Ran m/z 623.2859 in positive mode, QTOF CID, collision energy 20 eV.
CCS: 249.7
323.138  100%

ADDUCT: [2M+Na]+
FORMULA: C17H20N2O3
FRAGMENTS: 323.138 C17H20N2NaO3+
